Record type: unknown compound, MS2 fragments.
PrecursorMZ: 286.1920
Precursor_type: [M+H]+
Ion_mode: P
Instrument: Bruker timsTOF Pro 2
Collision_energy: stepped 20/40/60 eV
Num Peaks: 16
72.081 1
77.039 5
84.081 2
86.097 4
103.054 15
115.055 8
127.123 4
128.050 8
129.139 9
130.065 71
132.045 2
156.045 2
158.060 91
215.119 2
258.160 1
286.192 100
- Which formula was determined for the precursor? C17H24N3O+
- Product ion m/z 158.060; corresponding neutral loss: C7H16N2
- Do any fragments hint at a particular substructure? 77.039 = phenyl
- Formula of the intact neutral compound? C17H23N3O
- Elucidated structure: CCN1CCCN(Cc2cc3ccccc3[nH]c2=O)CC1
